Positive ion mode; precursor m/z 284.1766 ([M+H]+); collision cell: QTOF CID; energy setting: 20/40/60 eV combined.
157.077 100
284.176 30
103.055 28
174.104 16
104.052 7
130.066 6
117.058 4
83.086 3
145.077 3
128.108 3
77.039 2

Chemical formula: C17H21N3O
Which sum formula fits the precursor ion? C17H22N3O+
Determine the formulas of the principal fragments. 174.104 C10H12N3+, 157.077 C10H9N2+
Structure, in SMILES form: O=C(CC1CCCC1)NCc1ncc(-c2ccccc2)[nH]1
